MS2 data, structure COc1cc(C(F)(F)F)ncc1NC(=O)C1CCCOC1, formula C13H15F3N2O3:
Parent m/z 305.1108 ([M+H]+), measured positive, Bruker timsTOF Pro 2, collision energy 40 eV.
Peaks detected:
193.059 999
173.053 593
219.038 321
205.059 191
199.032 160
305.111 84
178.035 65
185.052 47
85.065 44
158.029 37
67.055 36
194.042 25
CCS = 164.6
